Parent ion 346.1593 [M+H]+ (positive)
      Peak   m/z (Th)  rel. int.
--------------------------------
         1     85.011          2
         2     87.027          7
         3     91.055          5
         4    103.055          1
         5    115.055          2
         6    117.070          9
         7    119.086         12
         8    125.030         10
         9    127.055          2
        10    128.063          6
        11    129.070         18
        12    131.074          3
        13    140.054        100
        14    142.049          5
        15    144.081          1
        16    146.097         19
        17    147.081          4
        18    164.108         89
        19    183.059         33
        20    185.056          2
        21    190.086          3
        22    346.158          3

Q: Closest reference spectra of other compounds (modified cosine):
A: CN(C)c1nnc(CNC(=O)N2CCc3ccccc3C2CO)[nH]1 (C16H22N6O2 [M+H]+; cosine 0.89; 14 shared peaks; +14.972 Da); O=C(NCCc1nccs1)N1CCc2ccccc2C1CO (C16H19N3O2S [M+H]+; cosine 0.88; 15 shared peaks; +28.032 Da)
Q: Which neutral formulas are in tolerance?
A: C18H23N3O2S (+2.7 ppm), C15H22ClF2N5 (-3.4 ppm), C14H29ClFNO3S (-5.9 ppm), C13H21F2N7S (-7.8 ppm); 59 CHNOPSFCl formulas within 10 ppm
Q: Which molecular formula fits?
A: C18H23N3O2S
Q: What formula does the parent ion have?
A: C18H24N3O2S+
Q: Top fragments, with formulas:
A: 183.059 C8H11N2OS+; 164.108 C10H14NO+; 140.054 C7H10NS+
Q: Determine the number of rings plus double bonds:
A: 9
Q: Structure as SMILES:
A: CCc1cnc(C(C)NC(=O)N2CCc3ccccc3C2CO)s1
Q: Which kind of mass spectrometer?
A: Bruker timsTOF Pro 2
Q: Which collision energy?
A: 20/40/60 eV combined
Q: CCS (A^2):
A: 184.8
